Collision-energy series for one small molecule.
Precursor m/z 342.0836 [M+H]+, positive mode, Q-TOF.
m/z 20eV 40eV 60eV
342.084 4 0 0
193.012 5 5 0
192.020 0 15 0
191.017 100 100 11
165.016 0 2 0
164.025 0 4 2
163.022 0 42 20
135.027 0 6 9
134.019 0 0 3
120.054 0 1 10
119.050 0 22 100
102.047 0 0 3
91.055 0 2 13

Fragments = 191.017 C10H7O2S+; 163.022 C9H7OS+
Formula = C15H19NO4S2
Smiles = Cc1ccc(-c2ccc(C(=O)NCC(C)(C)S(C)(=O)=O)s2)o1
